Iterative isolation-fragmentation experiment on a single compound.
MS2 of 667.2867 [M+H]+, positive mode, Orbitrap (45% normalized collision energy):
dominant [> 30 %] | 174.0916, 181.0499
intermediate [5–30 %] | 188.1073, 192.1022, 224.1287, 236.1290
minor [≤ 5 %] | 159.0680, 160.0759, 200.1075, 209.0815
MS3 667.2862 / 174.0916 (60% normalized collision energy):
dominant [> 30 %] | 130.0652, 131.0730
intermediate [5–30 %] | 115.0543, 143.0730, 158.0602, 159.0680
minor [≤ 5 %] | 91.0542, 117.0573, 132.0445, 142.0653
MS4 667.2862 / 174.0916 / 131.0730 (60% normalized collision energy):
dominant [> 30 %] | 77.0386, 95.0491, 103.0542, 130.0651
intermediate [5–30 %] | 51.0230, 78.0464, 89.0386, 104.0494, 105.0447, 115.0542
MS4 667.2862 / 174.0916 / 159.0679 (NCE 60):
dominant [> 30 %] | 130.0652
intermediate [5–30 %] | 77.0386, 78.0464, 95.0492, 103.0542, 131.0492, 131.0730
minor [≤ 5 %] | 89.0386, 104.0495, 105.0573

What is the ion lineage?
C35H43N2O11+, minus C24H31NO10 gives C11H12NO+, minus C2H3O gives C9H9N+
C35H43N2O11+, minus C24H31NO10 gives C11H12NO+, minus CH3 gives C10H9NO+
FORMULA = C35H42N2O11
SMILES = CCOC(=O)Oc1c(OC)cc(C(=O)OC2CC3CN4CCc5c([nH]c6cc(OC)ccc56)C4CC3C(C(=O)OC)C2OC)cc1OC
NAME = syrosingopine
